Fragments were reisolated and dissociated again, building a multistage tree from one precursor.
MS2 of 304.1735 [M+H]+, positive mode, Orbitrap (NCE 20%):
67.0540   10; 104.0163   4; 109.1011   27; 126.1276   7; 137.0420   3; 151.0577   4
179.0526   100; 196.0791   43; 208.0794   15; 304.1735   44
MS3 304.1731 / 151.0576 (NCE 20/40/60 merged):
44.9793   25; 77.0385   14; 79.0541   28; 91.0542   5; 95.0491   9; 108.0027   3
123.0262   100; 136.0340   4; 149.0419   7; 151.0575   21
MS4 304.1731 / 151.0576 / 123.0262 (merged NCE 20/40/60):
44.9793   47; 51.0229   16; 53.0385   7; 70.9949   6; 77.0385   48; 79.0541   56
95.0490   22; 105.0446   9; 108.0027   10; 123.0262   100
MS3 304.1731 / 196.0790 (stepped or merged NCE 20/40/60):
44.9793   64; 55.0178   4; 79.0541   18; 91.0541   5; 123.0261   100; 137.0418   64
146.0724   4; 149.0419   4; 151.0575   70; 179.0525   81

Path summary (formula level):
C18H26NOS+, minus C9H15NO gives C9H11S+, minus C2H4 gives C7H7S+
C18H26NOS+, minus C8H12 gives C10H14NOS+
FORMULA	C18H25NOS
SMILES	Cc1ccc(SCCC(=O)NCCC2=CCCCC2)cc1
